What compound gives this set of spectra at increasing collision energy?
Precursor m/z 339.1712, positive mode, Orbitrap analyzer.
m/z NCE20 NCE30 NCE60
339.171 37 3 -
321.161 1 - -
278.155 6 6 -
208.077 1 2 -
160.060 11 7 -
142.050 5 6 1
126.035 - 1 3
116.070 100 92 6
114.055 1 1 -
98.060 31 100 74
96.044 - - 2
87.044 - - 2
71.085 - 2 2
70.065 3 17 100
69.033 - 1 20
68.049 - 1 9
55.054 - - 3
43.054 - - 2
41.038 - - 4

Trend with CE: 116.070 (C5H10NO2+) dominant early, 70.065 (C4H8N+) dominant late.
What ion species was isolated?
[M+H]+
What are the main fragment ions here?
116.070 C5H10NO2+; 98.060 C5H8NO+; 70.065 C4H8N+; 69.033 C4H5O+
So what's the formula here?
C17H23FN2O4
What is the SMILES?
CC(C)CCOc1ccc(NC(=O)N2CCC(C(=O)O)C2)cc1F
